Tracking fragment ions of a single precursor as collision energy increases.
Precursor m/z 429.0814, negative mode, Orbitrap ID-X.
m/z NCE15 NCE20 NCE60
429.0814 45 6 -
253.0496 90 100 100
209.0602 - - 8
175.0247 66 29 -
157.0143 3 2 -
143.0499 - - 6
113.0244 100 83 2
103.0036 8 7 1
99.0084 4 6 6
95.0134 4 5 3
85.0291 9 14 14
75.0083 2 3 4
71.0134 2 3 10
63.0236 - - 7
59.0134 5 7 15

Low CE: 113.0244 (C5H5O3-) most intense. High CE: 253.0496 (C15H9O4-) most intense.
ADDUCT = [M-H]-
FRAGMENTS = 253.0496 C15H9O4-, 175.0247 C6H7O6-, 113.0244 C5H5O3-, 85.0291 C4H5O2-, 71.0134 C3H3O2-, 59.0134 C2H3O2-
FORMULA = C21H18O10
CLASS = Flavonoids / Flavonoid glycosides
SMILES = O=C(O)C1OC(Oc2cc(O)c3c(=O)cc(-c4ccccc4)oc3c2)C(O)C(O)C1O
NAME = Chrysin 7-glucuronide
